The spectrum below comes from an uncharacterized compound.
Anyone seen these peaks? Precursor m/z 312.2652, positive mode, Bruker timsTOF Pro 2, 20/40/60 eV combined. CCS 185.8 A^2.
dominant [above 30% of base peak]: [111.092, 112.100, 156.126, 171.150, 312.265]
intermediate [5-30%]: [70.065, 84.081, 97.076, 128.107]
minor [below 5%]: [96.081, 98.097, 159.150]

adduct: [M+H]+
formula: C17H33N3O2
smiles: COCCN1CCN(CCC(=O)NC2CCCCC2)CC1C
